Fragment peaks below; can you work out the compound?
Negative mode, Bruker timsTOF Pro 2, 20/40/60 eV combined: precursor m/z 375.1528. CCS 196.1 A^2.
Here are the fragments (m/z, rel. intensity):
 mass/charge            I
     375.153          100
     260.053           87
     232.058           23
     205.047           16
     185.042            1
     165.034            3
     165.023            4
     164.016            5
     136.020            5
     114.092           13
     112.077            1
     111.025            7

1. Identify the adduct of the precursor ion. [M-H]-
2. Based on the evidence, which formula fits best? C20H22F2N2O3
3. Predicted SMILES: c1(Oc2ccc(CNC(=O)N3CCOCC3CC)cc2F)ccccc1F
4. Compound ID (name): 3-ethyl-N-{[3-fluoro-4-(2-fluorophenoxy)phenyl]methyl}morpholine-4-carboxamide
